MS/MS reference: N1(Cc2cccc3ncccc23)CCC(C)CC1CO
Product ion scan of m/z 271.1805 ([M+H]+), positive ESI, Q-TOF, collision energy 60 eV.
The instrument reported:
113.0391   16 C9H5+; 115.0546   100
134.0728   11; 140.0508   18 C10H6N+
141.0581   85 C10H7N+; 142.0659   100 C10H8N+
144.0813   30 C10H10N+
